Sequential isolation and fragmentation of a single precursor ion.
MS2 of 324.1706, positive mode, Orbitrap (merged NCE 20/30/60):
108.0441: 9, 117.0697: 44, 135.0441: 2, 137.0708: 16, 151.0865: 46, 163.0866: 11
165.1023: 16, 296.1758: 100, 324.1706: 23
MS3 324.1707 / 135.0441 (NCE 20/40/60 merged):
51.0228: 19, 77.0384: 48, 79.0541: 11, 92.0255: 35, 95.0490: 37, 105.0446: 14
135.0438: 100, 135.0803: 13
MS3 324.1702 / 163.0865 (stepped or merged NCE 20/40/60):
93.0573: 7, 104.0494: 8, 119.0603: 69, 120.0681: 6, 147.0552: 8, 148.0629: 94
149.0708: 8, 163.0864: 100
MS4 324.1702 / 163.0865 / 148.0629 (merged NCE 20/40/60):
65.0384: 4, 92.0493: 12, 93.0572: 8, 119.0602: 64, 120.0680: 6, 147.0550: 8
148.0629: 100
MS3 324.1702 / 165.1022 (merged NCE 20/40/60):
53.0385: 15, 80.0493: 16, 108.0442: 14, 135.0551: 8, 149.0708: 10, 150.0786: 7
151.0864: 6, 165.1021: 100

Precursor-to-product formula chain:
C19H22N3O2+, minus C10H11NO gives C9H11N2O+, minus CH3 gives C8H8N2O+
C19H22N3O2+, minus C10H9NO gives C9H13N2O+
Ion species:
[M+H]+
Determine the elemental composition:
C19H21N3O2
What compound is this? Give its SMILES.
COc1cc(N2CCN(C3Cc4ccccc4C3)CC2=O)ccn1
Q: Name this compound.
4-(2,3-Dihydro-1H-inden-2-yl)-1-(2-methoxypyridin-4-yl)piperazin-2-one
